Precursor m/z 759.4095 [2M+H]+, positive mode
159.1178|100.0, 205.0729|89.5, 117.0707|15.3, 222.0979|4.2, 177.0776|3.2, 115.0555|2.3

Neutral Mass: 379.2008
Formula: C21H25N5O2
Fragments: 205.0729 C9H9N4O2+, 159.1178 C12H15+, 117.0707 C9H9+
Smiles: Cn1ncc2c(=O)[nH]c(CCC(=O)NC3CCC(C)(C)c4ccccc43)nc21
Instrument: Bruker timsTOF Pro 2
Collision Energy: 60 eV
Ccs: 275.4
